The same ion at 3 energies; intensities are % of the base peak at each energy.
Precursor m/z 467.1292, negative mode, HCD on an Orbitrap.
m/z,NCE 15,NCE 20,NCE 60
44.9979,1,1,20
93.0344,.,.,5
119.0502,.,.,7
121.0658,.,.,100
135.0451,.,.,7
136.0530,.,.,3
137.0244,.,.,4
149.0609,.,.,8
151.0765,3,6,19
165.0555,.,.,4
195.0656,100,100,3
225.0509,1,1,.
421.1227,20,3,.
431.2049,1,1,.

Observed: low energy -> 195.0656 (C10H11O4-) base peak; high energy -> 121.0658 (C8H9O-) base peak.
PRECURSOR_TYPE:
[M+HCOO]-
What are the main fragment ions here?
421.1227 C19H21N2O9-, 195.0656 C10H11O4-, 151.0765 C9H11O2-, 121.0658 C8H9O-, 44.9979 CHO2-
Based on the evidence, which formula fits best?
C19H22N2O9
Assign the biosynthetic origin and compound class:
Carbohydrates > Nucleosides
Connectivity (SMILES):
COc1cc(C)c(C(=O)OC2C(O)C(CO)OC2n2ccc(=O)[nH]c2=O)c(OC)c1
Which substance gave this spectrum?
kipukasin E
In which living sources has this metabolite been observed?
Aspergillus versicolor
